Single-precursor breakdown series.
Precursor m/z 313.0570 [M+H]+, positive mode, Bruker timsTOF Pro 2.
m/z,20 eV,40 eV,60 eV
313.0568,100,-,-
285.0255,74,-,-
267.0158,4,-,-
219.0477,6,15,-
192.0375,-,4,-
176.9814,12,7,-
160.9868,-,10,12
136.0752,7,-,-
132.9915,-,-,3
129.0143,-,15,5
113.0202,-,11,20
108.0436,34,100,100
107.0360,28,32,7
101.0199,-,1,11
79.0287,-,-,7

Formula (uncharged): C12H10F2N4O2S. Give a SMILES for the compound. CCn1ncc(C#N)c1NS(=O)(=O)c1c(F)cccc1F.
